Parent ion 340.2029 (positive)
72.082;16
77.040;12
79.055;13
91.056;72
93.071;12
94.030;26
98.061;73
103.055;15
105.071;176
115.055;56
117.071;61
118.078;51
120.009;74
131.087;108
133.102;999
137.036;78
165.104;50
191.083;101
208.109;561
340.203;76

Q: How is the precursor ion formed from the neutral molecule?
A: [M+H]+
Q: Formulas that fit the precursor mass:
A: C17H26FN3O3 (-0.6 ppm), C13H25N9S (+0.8 ppm), C11H27FN7O2P (+2.5 ppm), C10H26FN9OS (-2.6 ppm), C20H25N3O2 (+2.8 ppm); 29 CHNOPSFCl formulas within 10 ppm
Q: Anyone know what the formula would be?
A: C20H25N3O2
Q: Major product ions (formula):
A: 208.109 C10H14N3O2+, 191.083 C10H11N2O2+, 133.102 C10H13+, 131.087 C10H11+, 105.071 C8H9+
Q: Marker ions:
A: 91.056 = benzyl/tropylium
Q: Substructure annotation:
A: amide; benzene ring; pyrrolidine
Q: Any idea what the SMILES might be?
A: C1CCN(C(=O)c2cc(C(=O)NC(C)c3cccc(C)c3C)c[nH]2)C1
Q: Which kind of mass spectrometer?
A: Bruker timsTOF Pro 2
Q: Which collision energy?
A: stepped 20/40/60 eV
Q: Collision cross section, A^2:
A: 192.2
